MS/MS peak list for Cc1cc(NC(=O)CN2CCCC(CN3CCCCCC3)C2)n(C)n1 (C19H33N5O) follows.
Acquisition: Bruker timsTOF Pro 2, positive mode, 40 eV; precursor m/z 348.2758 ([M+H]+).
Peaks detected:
mz <- c(112.113, 124.088, 249.172, 110.097, 195.126, 348.277)
RelativeIntensity <- c(100, 31, 29, 9, 7, 6)
ann <- c("C7H14N+", "C6H10N3+", "C13H21N4O+", "C7H12N+", "C9H15N4O+", "C19H34N5O+")
